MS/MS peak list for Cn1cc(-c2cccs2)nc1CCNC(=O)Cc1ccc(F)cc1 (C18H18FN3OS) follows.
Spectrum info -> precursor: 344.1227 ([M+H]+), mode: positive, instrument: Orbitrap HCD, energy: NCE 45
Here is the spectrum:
>30%: [191.064 [C10H11N2S+]]
5-30%: [208.090 [C10H14N3S+] / 138.037]
<5%: [179.064 [C9H11N2S+] / 192.071 [C10H12N2S+]]
